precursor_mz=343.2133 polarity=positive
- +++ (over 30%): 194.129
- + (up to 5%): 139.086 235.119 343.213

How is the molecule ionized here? [M+H]+. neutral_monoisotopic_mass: 342.2056. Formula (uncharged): C19H26N4O2. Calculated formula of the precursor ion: C19H27N4O2+. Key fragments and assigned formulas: 194.129 C10H16N3O+. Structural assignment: Cc1ccc(NC(=O)C(C)Nc2cnn(CC3CCCO3)c2)cc1C. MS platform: Orbitrap ID-X. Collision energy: NCE 20%.
